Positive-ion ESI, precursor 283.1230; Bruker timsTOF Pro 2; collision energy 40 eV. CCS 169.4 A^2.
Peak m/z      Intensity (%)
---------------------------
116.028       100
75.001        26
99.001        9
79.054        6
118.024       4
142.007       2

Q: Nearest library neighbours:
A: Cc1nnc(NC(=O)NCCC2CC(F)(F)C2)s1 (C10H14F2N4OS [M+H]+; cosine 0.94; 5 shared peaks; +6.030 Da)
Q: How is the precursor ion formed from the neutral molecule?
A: [M+H]+
Q: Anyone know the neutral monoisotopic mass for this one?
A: 282.1150
Q: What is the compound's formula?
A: C12H18N4O2S
Q: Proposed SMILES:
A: Cc1nnc(NC(=O)NC2CC3CC(CO)CC32)s1
